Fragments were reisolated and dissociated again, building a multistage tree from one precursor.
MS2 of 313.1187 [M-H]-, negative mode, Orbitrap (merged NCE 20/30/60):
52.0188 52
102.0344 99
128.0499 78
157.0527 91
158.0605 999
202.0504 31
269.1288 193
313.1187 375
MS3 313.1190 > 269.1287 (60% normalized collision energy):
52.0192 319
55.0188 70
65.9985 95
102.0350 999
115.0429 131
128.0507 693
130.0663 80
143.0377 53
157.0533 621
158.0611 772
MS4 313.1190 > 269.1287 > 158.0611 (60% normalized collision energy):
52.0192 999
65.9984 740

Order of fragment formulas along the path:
C17H17N2O4- -(CO2)-> C16H17N2O2- -(C6H9NO)-> C10H8NO-
formula	C17H18N2O4
smiles	Cn1c(C(=O)N2CCCC(C(=O)O)C2)cc(=O)c2ccccc21
